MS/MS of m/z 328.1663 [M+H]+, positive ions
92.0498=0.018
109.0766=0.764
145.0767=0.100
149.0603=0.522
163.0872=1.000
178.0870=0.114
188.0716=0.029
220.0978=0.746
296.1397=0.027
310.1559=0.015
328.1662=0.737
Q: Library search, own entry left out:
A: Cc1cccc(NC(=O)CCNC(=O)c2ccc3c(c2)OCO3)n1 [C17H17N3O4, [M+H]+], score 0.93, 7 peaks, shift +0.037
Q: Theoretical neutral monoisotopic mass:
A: 327.1583
Q: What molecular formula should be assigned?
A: C18H21N3O3
Q: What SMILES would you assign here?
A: COCc1cccc(C(=O)NCCC(=O)Nc2ccc(C)cn2)c1
Q: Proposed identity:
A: 3-{[3-(methoxymethyl)phenyl]formamido}-N-(5-methylpyridin-2-yl)propanamide
Q: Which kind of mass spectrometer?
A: Bruker timsTOF Pro 2
Q: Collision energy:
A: 20 eV
Q: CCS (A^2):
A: 185.3
